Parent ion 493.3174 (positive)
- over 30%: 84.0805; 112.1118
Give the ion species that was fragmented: [M+H]+. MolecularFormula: C29H40N4O3. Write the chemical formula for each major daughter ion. 112.1118 C7H14N+; 84.0805 C5H10N+. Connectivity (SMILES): COc1cc2c(NCC3CCN(C)CC3)cc(-c3ccc(C)o3)nc2cc1OCCCN1CCCC1. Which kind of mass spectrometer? Orbitrap ID-X. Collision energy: 60% (normalized).
